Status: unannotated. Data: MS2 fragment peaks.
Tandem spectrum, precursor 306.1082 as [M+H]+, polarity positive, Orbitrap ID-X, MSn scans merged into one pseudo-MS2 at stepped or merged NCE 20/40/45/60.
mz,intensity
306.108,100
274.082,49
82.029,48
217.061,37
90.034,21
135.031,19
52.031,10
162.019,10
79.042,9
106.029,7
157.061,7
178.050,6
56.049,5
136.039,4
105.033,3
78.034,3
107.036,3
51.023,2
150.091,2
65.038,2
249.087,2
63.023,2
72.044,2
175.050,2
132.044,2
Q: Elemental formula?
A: C14H15N3O5
Q: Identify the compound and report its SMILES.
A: C(=O)(Nc1cccc(Oc2cc(=O)n(C)c(=O)n2C)c1)OC
